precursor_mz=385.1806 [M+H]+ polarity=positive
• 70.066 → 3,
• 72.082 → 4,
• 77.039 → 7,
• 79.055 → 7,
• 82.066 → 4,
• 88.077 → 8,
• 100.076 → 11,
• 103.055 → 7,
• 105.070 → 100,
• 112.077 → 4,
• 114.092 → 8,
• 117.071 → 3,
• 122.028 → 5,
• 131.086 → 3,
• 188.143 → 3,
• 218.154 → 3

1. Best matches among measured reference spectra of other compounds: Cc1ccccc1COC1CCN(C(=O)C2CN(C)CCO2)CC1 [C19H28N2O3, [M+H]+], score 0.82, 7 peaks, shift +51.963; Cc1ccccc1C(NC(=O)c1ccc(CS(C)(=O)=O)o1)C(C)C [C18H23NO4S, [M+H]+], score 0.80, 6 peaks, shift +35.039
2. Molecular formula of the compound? C18H28N2O5S
3. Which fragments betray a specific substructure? 100.076 = methylene-morpholinium; 77.039 = phenyl
4. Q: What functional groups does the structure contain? carboxylic acid; tertiary amine; sulfonamide; benzene ring; morpholine
5. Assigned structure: Cc1ccccc1CCCN1CCOC(CN(CC(=O)O)S(C)(=O)=O)C1
6. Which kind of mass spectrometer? Bruker timsTOF Pro 2
7. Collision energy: 60 eV
